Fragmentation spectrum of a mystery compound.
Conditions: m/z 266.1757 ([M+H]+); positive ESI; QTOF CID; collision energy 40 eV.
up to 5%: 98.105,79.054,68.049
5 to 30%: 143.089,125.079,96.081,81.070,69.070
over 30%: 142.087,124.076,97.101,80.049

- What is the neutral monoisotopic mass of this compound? 265.1678
- Neutral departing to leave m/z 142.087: C8H12O
- Empirical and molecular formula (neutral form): C15H23NO3
- Ring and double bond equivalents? 5
- Inferred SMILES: O=C(O)C1CC2CCC1N2C(=O)C1CCCCCC1
